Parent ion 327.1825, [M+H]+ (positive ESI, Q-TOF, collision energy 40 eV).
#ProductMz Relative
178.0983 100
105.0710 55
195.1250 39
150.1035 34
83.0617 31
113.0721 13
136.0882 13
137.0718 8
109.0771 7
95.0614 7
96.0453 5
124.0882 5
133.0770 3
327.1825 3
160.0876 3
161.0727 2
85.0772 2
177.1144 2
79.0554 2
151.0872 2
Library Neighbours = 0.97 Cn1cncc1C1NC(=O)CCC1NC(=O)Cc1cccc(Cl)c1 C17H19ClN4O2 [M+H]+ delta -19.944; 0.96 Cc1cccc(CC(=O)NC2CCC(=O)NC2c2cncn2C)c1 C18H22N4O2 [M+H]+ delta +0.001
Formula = C18H22N4O2
Fragments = 195.1250 C9H15N4O+, 178.0983 C9H12N3O+, 150.1035 C8H12N3+, 105.0710 C8H9+, 83.0617 C4H7N2+
Groups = amide; lactam; benzene ring; imidazole
Smiles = Cc1ccccc1CC(=O)NC1CCC(=O)NC1c1cncn1C
